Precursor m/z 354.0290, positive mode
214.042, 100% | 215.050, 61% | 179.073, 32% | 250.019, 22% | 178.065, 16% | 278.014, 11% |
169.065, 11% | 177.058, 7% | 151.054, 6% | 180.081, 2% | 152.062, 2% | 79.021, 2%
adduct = [M+H]+
formula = C16H13Cl2NO4
smiles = O=C(O)COC(=O)Cc1ccccc1Nc1c(Cl)cccc1Cl
name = Aceclofenac
instrument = Orbitrap ID-X, MSn scans merged into one pseudo-MS2
collision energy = merged NCE 15/20/40/60
